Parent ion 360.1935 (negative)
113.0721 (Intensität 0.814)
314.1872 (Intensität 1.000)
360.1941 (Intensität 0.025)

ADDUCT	[M+HCOO]-
NEUTRAL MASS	315.1947
CANDIDATE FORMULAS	C18H25N3O2 (+2.0 ppm), C12H27F2N3O4 (-5.3 ppm), C15H29N3O2S (-8.7 ppm), C13H23F2N7 (-9.5 ppm); 18 CHNOPSFCl formulas within 10 ppm
FORMULA	C18H25N3O2
PRECURSOR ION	C19H26N3O4-
FRAGMENTS	314.1872 C18H24N3O2-, 113.0721 C5H9N2O-
SMILES	O=C(CNC(=O)NCC1(Cc2ccccc2)CCC1)NC1CC1
NAME	2-({[(1-benzylcyclobutyl)methyl]carbamoyl}amino)-N-cyclopropylacetamide
INSTRUMENT	Bruker timsTOF Pro 2
COLLISION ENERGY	20 eV
CCS	190.5
